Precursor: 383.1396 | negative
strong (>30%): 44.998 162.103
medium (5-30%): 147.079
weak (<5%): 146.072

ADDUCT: [M+HCOO]-
NEUTRAL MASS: 338.1413
FORMULA: C15H22N4O3S
SMILES: Cc1cc2c(cc1NC(=O)NC1CCCC1)N(C)S(=O)(=O)N2C
INSTRUMENT: Orbitrap ID-X
COLLISION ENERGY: 60% (normalized)
